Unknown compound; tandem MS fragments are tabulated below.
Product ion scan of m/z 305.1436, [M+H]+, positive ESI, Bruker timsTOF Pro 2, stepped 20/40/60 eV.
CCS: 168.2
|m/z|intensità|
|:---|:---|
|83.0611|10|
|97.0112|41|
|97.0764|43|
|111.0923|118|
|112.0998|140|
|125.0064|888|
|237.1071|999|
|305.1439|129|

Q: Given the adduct [M+H]+, what is the neutral mass? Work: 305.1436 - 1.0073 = 304.1363 Da.
Exam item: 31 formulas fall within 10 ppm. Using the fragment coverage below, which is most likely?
C15H20N4OS +1.8 ppm, 100%
C12H18F2N4O3 +5.3 ppm, 100%
C8H17FN10S +6.9 ppm, 100%
No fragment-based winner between C15H20N4OS and C12H18F2N4O3; C15H20N4OS is assigned (+1.8 ppm, RDBE 8).
Assigned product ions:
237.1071 C12H17N2OS+, loss of C3H4N2
125.0064 C6H5OS+, loss of C9H16N4
112.0998 C6H12N2+, loss of C9H9N2OS
111.0923 C6H11N2+, loss of C9H10N2OS
97.0764 C5H9N2+, loss of C10H12N2OS
97.0112 C5H5S+, loss of C10H16N4O
The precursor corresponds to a C15H20N4OS species with structure CCN1CCN(C(=O)c2ccc(C)s2)CC1c1ncc[nH]1.
